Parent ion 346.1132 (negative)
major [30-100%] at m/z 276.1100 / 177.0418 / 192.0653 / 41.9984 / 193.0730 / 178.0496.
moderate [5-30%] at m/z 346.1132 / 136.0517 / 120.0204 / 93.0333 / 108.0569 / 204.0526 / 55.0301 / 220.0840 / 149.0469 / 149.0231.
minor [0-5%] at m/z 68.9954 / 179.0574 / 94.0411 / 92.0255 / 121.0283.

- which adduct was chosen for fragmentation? [M-H]-
- Neutral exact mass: 347.1205
- Which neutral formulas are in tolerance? C13H16F3N5O3 (-0.1 ppm), C11H27ClN3O3PS (+1.6 ppm), C17H19FN3O2P (+1.7 ppm), C10H17F4N5O4 (-3.4 ppm), C10H17N7O7 (+4.4 ppm); 36 CHNOPSFCl formulas within 5 ppm
- Deduce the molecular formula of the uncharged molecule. C13H16F3N5O3
- Any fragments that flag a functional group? 41.9984 = cyanate
- Best-matching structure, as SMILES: Cn1c(=O)c2[nH]c(CN3CCC(O)(C(F)(F)F)C3)nc2n(C)c1=O
- Which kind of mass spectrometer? Orbitrap ID-X, MSn scans merged into one pseudo-MS2
- Which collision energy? merged NCE 20/40/45/60
